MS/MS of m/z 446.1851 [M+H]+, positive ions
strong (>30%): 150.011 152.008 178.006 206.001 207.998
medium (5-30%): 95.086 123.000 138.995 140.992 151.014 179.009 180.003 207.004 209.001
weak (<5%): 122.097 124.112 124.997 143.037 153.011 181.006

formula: C23H28ClN3O4
precursor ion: C23H29ClN3O4+
smiles: CC(C)(C)OC(=O)NC1CCCC2CN(C(=O)c3ncoc3-c3ccccc3Cl)CC21
name: tert-butyl N-{2-[5-(2-chlorophenyl)-1,3-oxazole-4-carbonyl]-octahydro-1H-isoindol-4-yl}carbamate
instrument: Bruker timsTOF Pro 2
collision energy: 60 eV
ccs: 199.4
